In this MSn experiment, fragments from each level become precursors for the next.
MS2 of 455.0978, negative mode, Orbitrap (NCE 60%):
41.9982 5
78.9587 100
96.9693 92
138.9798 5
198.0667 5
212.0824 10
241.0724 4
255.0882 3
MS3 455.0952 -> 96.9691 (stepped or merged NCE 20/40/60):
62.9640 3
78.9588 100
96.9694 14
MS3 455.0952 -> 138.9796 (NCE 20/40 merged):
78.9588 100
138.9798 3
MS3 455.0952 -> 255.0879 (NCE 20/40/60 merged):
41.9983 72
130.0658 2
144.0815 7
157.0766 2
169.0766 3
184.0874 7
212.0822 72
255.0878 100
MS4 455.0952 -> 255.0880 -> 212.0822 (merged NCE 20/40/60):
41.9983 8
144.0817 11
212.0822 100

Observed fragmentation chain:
C17H20N4O9P- -(C17H18N4O5)-> H2O4P-
C17H20N4O9P- -(C15H16N4O4)-> C2H4O5P-
ADDUCT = [M-H]-
FORMULA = C17H21N4O9P
CLASS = Nucleosides, nucleotides, and analogues > Flavin nucleotides
SMILES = c1c(C)c(C)cc2nc3c(=O)[nH]c(=O)nc-3n(CC(O)C(O)C(O)COP(=O)(O)O)c12
NAME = flavin mononucleotide
MAIN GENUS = Homo
